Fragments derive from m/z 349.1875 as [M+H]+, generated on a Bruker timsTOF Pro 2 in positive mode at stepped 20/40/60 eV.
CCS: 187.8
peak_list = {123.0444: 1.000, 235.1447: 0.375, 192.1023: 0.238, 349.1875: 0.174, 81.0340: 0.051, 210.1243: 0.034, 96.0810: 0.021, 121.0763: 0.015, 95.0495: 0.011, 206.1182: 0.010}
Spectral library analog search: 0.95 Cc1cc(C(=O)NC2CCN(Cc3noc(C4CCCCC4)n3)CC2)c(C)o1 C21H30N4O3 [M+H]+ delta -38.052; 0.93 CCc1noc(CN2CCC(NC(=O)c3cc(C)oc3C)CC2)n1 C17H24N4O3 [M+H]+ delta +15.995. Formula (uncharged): C17H24N4O4. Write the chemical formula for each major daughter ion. 235.1447 C13H19N2O2+, 210.1243 C10H16N3O2+, 192.1023 C11H14NO2+, 123.0444 C7H7O2+, 81.0340 C5H5O+. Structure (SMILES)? COCc1nc(CN2CCC(NC(=O)c3cc(C)oc3C)CC2)no1. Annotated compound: N-(1-{[5-(methoxymethyl)-1,2,4-oxadiazol-3-yl]methyl}piperidin-4-yl)-2,5-dimethylfuran-3-carboxamide.
